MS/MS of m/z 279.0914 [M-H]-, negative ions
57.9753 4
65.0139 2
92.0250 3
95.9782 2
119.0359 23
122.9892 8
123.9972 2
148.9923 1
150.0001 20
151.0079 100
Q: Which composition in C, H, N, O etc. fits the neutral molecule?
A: C12H16N4O2S
Q: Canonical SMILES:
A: n1cnc2nc(SC(C)CCC(=O)OCC)[nH]c2c1
Q: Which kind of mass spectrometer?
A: Orbitrap ID-X
Q: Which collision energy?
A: NCE 60%
